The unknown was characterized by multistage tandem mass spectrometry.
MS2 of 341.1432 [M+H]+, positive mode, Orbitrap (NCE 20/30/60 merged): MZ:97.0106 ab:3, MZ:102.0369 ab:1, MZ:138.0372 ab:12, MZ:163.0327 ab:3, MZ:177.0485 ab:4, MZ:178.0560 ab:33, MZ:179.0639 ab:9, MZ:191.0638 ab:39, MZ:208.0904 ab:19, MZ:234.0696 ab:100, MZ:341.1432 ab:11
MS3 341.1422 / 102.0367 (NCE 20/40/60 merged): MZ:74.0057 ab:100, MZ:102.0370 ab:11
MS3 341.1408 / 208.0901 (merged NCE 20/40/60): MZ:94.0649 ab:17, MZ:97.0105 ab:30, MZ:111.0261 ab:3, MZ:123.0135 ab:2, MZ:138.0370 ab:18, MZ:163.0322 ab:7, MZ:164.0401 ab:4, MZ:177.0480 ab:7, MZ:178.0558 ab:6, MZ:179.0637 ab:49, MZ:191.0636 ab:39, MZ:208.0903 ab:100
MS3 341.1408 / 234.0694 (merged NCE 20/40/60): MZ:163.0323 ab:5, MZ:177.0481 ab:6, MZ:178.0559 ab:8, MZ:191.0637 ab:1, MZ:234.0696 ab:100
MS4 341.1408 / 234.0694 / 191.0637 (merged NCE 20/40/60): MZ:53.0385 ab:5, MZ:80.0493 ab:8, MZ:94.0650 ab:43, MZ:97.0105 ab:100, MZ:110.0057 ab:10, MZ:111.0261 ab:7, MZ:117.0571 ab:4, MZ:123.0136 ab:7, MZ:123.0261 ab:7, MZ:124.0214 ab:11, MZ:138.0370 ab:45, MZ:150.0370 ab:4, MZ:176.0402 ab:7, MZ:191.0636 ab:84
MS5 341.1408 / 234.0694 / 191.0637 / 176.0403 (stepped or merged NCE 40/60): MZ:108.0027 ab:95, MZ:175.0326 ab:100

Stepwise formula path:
C18H21N4OS+, minus C8H7NO gives C10H14N3S+
C18H21N4OS+, minus C7H9N gives C11H12N3OS+, minus CHNO gives C10H11N2S+, minus CH3 gives C9H8N2S+
Question: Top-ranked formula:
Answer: C18H20N4OS
Question: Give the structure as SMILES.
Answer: Cc1ccccc1NC(=O)NCCc1nc(-c2cccs2)cn1C
